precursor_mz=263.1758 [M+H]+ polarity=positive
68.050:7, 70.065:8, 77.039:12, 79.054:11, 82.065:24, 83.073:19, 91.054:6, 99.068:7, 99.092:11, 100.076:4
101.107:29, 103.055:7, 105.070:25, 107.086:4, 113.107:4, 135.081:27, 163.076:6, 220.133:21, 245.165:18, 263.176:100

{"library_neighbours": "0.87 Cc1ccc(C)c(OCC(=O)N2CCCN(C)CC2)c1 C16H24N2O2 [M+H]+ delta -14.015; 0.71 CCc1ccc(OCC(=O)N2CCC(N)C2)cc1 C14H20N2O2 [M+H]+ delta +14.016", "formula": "C15H22N2O2", "diagnostic_ions": "77.039 = phenyl", "smiles": "Cc1ccc(OCC(=O)N2CCCNCC2)c(C)c1", "instrument": "Bruker timsTOF Pro 2", "collision_energy": "20/40/60 eV combined", "ccs": "158.4"}
